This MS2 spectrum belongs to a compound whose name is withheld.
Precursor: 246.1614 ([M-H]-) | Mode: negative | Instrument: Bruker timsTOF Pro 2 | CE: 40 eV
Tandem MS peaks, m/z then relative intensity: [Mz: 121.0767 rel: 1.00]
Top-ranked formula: C14H21N3O. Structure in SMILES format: O=C(NCC1(CC)CC1)Nc1c(C)cncc1C. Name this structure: 1-(3,5-dimethylpyridin-4-yl)-3-[(1-ethylcyclopropyl)methyl]urea.
